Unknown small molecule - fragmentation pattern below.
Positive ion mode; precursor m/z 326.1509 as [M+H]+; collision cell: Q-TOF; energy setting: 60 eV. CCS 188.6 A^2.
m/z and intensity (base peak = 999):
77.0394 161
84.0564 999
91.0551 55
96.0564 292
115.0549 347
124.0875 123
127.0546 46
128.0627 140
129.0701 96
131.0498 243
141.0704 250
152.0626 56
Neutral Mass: 325.1426
Diagnostic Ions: 77.0394 = phenyl
Formula: C18H19N3O3
Smiles: Cc1ncn(CC(O)COc2ccc(Oc3ccccc3)cc2)n1
